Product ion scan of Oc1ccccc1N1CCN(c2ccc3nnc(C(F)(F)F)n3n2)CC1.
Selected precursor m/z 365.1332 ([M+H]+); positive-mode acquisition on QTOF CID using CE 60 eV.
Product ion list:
{"ms2": [[77.0398, 21], [80.0505, 58], [91.0552, 100], [92.0510, 45], [93.0344, 20, "C6H5O+"], [94.0424, 32], [95.0495, 19, "C6H7O+"], [105.0458, 20], [106.0662, 26], [108.0815, 23], [109.0530, 36], [117.0583, 30], [118.0657, 35], [120.0452, 35, "C7H6NO+"], [134.0609, 28, "C8H8NO+"], [136.0770, 82, "C8H10NO+"], [141.0271, 58], [169.0329, 27], [210.0592, 57], [230.0650, 23, "C8H7F3N5+"]]}
